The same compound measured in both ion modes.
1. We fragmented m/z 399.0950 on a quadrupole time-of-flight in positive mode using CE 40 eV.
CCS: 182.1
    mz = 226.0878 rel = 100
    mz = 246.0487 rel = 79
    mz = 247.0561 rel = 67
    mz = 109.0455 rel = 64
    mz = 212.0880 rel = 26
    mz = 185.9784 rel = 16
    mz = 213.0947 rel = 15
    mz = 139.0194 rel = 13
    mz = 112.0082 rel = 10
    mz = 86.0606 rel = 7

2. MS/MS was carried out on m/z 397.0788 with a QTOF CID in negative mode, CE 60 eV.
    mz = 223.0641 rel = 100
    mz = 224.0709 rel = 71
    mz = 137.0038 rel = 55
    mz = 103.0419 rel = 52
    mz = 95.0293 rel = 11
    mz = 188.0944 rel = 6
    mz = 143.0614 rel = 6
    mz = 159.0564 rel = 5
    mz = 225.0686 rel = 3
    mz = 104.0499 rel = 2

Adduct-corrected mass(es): 398.0877 from 399.0950 as [M+H]+, 398.0861 from 397.0788 as [M-H]-.
{"formula": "C18H20ClFN2O3S", "fragments": "from the [M-H]- precursor, 223.0641 C11H12ClN2O-; 159.0564 C9H7N2O-; 143.0614 C9H7N2-", "smiles": "O=S(=O)(Cc1cccc(F)c1)Nc1ccc(Cl)c(CN2CCOCC2)c1"}
